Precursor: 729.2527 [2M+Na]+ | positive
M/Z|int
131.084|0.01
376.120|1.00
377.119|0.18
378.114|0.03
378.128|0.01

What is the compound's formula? C18H19N5OS. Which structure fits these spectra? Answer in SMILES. Cn1ncc2c(SCC(=O)NC3CCCc4ccccc43)ncnc21. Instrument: Bruker timsTOF Pro 2. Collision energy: 60 eV. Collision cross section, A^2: 263.4.
